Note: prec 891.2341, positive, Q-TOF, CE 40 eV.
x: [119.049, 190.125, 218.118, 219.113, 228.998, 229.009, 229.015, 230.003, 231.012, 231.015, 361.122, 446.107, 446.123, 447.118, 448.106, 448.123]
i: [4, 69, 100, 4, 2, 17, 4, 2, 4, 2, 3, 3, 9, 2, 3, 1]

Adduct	[2M+H]+
Formula	C21H23N3O4S2
Fragments	219.113 C12H15N2O2+, 218.118 C13H16NO2+, 119.049 C8H7O+
Groups	amide, sulfone, benzene ring, thiazole
Smiles	Cc1cccc(C(=O)NC(C(=O)Nc2nc3ccc(S(C)(=O)=O)cc3s2)C(C)C)c1
